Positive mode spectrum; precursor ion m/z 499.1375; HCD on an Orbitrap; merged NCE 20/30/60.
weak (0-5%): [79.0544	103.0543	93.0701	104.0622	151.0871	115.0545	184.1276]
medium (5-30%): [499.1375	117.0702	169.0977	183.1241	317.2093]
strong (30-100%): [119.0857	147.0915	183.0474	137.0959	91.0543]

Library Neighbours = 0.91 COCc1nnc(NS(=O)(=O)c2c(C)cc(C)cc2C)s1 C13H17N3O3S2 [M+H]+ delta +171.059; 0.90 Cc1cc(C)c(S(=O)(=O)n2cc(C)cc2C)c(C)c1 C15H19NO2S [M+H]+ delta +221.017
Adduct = [M+H]+
Neutral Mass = 498.1283
Formula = C25H26N2O5S2
Fragments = 183.0474 C9H11O2S+; 119.0857 C9H11+; 117.0702 C9H9+
Smiles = Cc1cc(C)c(S(=O)(=O)n2c(=O)n(S(=O)(=O)c3cc(C)c(C)cc3C)c3ccccc32)cc1C
